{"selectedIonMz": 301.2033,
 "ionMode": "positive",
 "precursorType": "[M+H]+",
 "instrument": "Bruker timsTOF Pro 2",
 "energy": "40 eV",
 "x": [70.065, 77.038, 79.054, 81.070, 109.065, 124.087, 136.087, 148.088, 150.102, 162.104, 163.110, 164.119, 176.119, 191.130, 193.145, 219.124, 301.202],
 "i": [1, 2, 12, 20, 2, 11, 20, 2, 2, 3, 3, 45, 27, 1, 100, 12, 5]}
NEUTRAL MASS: 300.1950
PRECURSOR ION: C17H25N4O+
FRAGMENTS: 219.124 C11H15N4O+; 193.145 C10H17N4+; 176.119 C10H14N3+; 164.119 C9H14N3+; 136.087 C7H10N3+; 124.087 C6H10N3+; 81.070 C6H9+; 79.054 C6H7+
FORMULA: C17H24N4O
RDBE: 8
GROUPS: amide, piperidine
SMILES: O=C(C1CC1C1CC1)N1CCCC(c2nnc3n2CCC3)C1
